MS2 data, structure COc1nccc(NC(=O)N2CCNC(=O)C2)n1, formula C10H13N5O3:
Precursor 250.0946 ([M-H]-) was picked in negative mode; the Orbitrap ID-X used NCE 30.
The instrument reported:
41.9981	92 <CNO->
99.0561	33 <C4H7N2O->
124.0514	47 <C5H6N3O->
125.0354	7 <C5H5N2O2->
150.0307	7 <C6H4N3O2->
192.0652	2 <C8H8N4O2->
207.0889	100 <C9H11N4O2->
250.0951	11 <C10H12N5O3->
